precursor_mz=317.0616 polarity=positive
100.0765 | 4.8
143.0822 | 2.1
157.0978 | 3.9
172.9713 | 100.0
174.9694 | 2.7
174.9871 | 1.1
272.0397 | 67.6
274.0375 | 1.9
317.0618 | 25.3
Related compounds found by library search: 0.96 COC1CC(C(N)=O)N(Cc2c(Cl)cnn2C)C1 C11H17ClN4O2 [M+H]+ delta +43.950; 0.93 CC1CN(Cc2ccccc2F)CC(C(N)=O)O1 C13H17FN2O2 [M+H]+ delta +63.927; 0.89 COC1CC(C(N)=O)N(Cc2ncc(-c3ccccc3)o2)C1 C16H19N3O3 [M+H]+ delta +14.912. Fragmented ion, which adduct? [M+H]+. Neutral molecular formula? C11H17BrN4O2. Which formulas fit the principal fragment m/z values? 272.0397 C10H15BrN3O+, 172.9713 C5H6BrN2+, 157.0978 C7H13N2O2+, 100.0765 C5H10NO+. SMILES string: COC1CC(C(N)=O)N(Cc2c(Br)cnn2C)C1. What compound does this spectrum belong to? (2S,4S)-1-[(4-bromo-1-methyl-1H-pyrazol-5-yl)methyl]-4-methoxypyrrolidine-2-carboxamide. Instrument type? Bruker timsTOF Pro 2. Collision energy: 20 eV. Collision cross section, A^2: 158.2.
